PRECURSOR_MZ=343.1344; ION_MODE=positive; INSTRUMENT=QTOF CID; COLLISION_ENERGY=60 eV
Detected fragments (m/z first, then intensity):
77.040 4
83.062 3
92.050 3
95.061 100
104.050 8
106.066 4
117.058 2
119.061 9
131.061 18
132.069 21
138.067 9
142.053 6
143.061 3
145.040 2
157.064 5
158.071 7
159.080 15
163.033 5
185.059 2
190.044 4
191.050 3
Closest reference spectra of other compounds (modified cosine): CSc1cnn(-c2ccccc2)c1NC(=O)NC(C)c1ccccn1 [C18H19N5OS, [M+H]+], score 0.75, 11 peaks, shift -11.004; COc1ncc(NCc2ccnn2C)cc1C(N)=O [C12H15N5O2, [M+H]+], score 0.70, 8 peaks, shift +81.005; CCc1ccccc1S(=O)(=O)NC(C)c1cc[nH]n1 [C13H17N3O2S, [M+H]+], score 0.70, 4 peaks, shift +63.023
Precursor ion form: [M+H]+
Chemical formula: C16H18N6OS
What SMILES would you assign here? c1(CNC(=O)Nc2c(SC)cnn2-c2ccccc2)ccnn1C
